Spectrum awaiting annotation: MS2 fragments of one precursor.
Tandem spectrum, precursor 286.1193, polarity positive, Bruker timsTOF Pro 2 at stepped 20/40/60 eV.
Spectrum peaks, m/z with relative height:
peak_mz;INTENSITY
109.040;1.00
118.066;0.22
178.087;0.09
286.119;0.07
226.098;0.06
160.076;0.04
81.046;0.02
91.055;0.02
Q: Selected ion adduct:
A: [M+H]+
Q: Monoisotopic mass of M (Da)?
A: 285.1113
Q: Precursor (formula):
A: C15H16N3O3+
Q: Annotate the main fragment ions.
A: 226.098 C13H12N3O+; 178.087 C10H12NO2+; 160.076 C10H10NO+; 118.066 C8H8N+; 109.040 C5H5N2O+
Q: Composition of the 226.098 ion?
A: C13H12N3O+
Q: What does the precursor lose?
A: C2H4O2 (acetic acid) to 226.098
Q: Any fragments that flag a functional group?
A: 91.055 = benzyl/tropylium
Q: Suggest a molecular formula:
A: C15H15N3O3
Q: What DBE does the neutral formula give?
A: 10
Q: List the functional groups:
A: carboxylic acid; amide; benzene ring; pyrazole
Q: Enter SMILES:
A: Cc1c[nH]nc1C(=O)N1CC(CC(=O)O)c2ccccc21
